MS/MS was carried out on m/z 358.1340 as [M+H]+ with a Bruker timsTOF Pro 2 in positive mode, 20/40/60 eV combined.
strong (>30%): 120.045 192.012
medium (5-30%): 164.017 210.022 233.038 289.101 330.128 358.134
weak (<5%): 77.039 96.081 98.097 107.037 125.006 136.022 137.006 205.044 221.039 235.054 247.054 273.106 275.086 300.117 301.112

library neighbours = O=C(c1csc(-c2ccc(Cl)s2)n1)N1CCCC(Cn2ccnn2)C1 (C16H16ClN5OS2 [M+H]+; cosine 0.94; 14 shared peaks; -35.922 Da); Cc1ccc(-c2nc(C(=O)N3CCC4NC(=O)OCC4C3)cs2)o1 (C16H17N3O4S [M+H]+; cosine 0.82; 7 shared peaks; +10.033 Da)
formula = C17H19N5O2S
precursor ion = C17H20N5O2S+
groups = amide, piperidine, furan, thiazole
smiles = Cc1ccc(-c2nc(C(=O)N3CCCC(Cn4ccnn4)C3)cs2)o1
